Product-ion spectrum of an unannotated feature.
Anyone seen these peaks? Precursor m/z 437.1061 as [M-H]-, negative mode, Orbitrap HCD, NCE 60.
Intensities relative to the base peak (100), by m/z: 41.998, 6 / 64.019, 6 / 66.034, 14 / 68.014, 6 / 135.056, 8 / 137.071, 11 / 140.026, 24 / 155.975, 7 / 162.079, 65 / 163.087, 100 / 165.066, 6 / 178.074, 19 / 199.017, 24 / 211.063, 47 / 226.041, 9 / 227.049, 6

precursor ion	C19H22ClN4O4S-
fragments	135.056 C7H7N2O-, 68.014 C3H2NO-, 66.034 C4H4N-, 64.019 C4H2N-, 41.998 CNO-
formula	C19H23ClN4O4S
name	N-(5-CHLORO-2-METHYLPHENYL)-2-[N-METHYL5-(PYRROLIDINE-1-CARBONYL)-1H-PYRROLE-3-SULFONAMIDO]ACETAMIDE
smiles	Cc1ccc(Cl)cc1NC(=O)CN(C)S(=O)(=O)c1c[nH]c(C(=O)N2CCCC2)c1
